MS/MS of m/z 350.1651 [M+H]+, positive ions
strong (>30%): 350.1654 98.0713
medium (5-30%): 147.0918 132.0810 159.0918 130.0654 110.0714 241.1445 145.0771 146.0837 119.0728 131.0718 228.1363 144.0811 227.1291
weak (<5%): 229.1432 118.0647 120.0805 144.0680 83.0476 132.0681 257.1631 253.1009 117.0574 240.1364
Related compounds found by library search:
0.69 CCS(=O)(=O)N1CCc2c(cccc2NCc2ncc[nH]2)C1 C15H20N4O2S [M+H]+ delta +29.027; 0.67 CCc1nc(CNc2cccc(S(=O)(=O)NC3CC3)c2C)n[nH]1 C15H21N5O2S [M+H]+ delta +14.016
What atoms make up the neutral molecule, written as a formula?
C16H23N5O2S
Annotated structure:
C1CN(S(=O)(=O)CC)Cc2cccc(NCc3n[nH]c(CC)n3)c21
Instrument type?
Bruker timsTOF Pro 2
CE:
20/40/60 eV combined
CCS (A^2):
172.6
